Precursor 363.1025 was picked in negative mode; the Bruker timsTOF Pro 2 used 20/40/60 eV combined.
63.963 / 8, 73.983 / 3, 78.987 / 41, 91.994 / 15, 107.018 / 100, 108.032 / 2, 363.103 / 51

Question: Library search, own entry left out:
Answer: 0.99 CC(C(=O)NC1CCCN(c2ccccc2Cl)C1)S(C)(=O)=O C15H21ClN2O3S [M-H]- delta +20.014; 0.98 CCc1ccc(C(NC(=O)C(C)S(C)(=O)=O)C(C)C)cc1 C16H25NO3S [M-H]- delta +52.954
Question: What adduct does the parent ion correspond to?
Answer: [M-H]-
Question: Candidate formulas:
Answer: C17H20N2O5S (+1.3 ppm), C9H19ClF2N6O5 (+6.7 ppm), C19H22FO2PS (+9.8 ppm); 123 CHNOPSFCl formulas within 10 ppm
Question: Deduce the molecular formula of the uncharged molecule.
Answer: C17H20N2O5S
Question: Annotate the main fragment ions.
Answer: 107.018 C3H7O2S-, 91.994 C2H4O2S-, 78.987 CH3O2S-, 73.983 C2H2OS-, 63.963 O2S-
Question: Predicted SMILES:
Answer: COc1cc(C)ccc1Oc1ccc(NC(=O)C(C)S(C)(=O)=O)cn1
